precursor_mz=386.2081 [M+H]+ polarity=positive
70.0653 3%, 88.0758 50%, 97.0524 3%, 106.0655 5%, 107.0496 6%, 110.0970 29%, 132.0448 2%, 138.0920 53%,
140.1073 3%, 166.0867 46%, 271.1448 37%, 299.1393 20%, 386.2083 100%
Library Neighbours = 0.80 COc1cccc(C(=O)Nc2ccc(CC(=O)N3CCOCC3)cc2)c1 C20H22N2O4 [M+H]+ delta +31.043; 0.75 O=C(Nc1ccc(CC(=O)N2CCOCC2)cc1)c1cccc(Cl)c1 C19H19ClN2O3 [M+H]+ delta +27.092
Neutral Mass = 385.2002
Candidate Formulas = C21H27N3O4 (+1.7 ppm), C21H27F4NO (-5.3 ppm), C14H32FN5O2S2 (+7.0 ppm), C15H32ClN3O6 (+7.4 ppm), C24H29ClFN (+9.3 ppm); 63 CHNOPSFCl formulas within 10 ppm
Formula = C21H27N3O4
Fragments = 299.1393 C17H19N2O3+; 271.1448 C16H19N2O2+; 166.0867 C9H12NO2+; 138.0920 C8H12NO+; 110.0970 C7H12N+; 107.0496 C7H7O+; 106.0655 C7H8N+; 88.0758 C4H10NO+
Smiles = Cc1nc(CC(C)C)oc1C(=O)Nc1ccc(CC(=O)N2CCOCC2)cc1
Name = 4-methyl-2-(2-methylpropyl)-N-{4-[2-(morpholin-4-yl)-2-oxoethyl]phenyl}-1,3-oxazole-5-carboxamide
Instrument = Bruker timsTOF Pro 2
Collision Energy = 20/40/60 eV combined
Ccs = 204.6
